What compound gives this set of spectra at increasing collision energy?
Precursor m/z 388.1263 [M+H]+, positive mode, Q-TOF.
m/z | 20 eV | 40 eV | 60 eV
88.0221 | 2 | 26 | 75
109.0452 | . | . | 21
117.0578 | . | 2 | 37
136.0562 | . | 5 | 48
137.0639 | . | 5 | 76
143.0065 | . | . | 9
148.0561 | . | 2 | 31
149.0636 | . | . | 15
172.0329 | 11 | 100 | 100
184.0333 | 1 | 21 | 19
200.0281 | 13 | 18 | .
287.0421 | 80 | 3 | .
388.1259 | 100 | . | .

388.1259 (C17H24ClFN3O2S+) dominates at low energy and 172.0329 (C8H8ClFN+) at high energy.
1. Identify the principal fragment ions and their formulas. 287.0421 C12H13ClFN2OS+; 172.0329 C8H8ClFN+; 148.0561 C9H7FN+; 136.0562 C8H7FN+; 109.0452 C7H6F+; 88.0221 C3H6NS+
2. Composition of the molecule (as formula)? C17H23ClFN3O2S
3. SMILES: CC1CN(C(CNC(=O)C2CSCN2)c2c(F)cccc2Cl)CCO1
